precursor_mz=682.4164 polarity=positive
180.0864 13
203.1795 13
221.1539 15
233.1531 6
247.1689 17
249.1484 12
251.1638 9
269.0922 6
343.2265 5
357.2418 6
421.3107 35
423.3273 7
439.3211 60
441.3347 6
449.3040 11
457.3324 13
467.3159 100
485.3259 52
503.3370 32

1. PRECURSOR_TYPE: [M+NH4]+
2. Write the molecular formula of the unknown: C36H56O11
3. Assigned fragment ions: 485.3259 C30H45O5+; 467.3159 C30H43O4+; 439.3211 C29H43O3+
4. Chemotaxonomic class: Triterpenoids
5. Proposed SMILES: OC1CCC2(C)C(CCC3(C)C2CC=C2C4C(O)C(C)(C)CCC4(C(=O)OC4OC(CO)C(O)C(O)C4O)CCC23C)C1(C)C(=O)O
6. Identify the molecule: Ilexhainanoside D
7. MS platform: Orbitrap ID-X
8. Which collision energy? NCE 20%
